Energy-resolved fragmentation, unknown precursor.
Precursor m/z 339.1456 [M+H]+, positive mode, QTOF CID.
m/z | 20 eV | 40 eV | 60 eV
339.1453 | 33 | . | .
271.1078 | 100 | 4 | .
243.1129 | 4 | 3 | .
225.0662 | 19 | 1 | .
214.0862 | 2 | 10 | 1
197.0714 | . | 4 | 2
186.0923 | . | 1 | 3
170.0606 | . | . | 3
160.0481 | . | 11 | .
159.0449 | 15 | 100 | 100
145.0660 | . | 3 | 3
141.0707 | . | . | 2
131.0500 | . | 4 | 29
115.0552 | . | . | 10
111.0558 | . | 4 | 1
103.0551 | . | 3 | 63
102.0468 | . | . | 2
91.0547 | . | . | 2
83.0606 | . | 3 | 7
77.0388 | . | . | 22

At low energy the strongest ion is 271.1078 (C15H15N2O3+), but at high energy 159.0449 (C10H7O2+) outgrows it.
Fragments: 271.1078 C15H15N2O3+, 225.0662 C13H9N2O2+, 159.0449 C10H7O2+, 131.0500 C9H7O+, 115.0552 C9H7+, 103.0551 C8H7+, 77.0388 C6H5+
Formula: C18H18N4O3
Smiles: CC1CN(C(=O)c2oc3ccccc3c2Cn2cccn2)CC(=O)N1
